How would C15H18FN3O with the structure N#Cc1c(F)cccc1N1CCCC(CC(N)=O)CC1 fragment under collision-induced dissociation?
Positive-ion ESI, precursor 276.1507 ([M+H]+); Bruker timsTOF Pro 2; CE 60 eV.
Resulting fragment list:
(77.0386,274) <C6H5+>
(79.0543,189) <C6H7+>
(102.0341,221) <C7H4N+>
(122.0404,322) <C7H5FN+>
(127.0292,276) <C8H3N2+>
(147.0360,619) <C8H4FN2+>
(149.0517,499) <C8H6FN2+>
(172.0563,187) <C11H7FN+>
(173.0568,176)
(185.0634,292) <C12H8FN+>
(186.0643,280)
(187.0676,325) <C11H8FN2+>
(198.0721,461) <C13H9FN+>
(199.0687,1000) <C12H8FN2+>
(200.0738,652) <C12H9FN2+>
